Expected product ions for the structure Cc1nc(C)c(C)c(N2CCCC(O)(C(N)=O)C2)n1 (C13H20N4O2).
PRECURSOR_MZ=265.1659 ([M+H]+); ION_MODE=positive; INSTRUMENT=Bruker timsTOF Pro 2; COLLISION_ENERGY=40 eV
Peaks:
MAJOR (>30%): 220.145 [C12H18N3O+]
MODERATE (5-30%): 138.092,150.102 [C8H12N3+],164.119 [C9H14N3+],265.166 [C13H21N4O2+]
MINOR (<5%): 123.092 [C7H11N2+],179.118
